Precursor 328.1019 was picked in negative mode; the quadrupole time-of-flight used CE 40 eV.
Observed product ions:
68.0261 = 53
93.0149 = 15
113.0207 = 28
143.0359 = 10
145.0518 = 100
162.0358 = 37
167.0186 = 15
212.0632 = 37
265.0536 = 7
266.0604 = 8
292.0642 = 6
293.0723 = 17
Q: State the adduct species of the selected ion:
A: [M-H]-
Q: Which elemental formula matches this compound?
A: C16H13F2N5O
Q: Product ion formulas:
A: 293.0723 C15H8FN5O-, 162.0358 C9H5FNO-, 145.0518 C7H5N4-, 113.0207 C6H3F2-, 68.0261 C2H2N3-
Q: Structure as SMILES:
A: CC(NC(=O)c1ccnc(-n2cncn2)c1)c1cc(F)ccc1F
